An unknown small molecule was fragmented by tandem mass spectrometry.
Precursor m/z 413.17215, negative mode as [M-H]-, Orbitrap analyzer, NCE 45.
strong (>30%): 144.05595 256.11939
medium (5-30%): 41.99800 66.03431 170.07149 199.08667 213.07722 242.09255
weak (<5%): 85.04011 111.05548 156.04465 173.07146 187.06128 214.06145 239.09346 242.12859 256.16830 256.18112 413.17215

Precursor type [M-H]-; M(neutral) = 413.17215 + 1.0073 = 414.1794 Da.
Neutral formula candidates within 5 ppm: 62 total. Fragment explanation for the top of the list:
C15H26N8O4S -0.8 ppm, 100%
C23H22N6O2 -2.4 ppm, 100%
C14H24FN10O2P -2.7 ppm, 100%
C15H24ClFN10O -3.1 ppm, 100%
Coverage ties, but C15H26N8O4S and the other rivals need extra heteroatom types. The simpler C23H22N6O2 is right (-2.4 ppm; RDBE 16).
Explaining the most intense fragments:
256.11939 C13H14N5O-, loss of C10H7NO
242.09255 C13H12N3O2-, loss of C10H9N3
213.07722 C11H9N4O-, loss of C12H12N2O
199.08667 C12H11N2O-, loss of C11H10N4O
144.05595 C8H6N3-, loss of C15H15N3O2
66.03431 C4H4N-, loss of C19H17N5O2
41.99800 CNO-, loss of C22H21N5O; cyanate
Putative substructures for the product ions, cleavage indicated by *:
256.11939 *N1CCN(C(=O)c2cc(-c3ccncc3)n[nH]2)CC1
144.05595 *c1cc(-c2ccncc2)n[nH]1
Record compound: 2-(1H-INDOL-3-YL)-1-{4-[5-(PYRIDIN-4-YL)-1H-PYRAZOLE-3-CARBONYL]PIPERAZIN-1-YL}ETHAN-1-ONE [C23H22N6O2] c1ccc2[nH]cc(CC(=O)N3CCN(C(=O)c4cc(-c5ccncc5)n[nH]4)CC3)c2c1
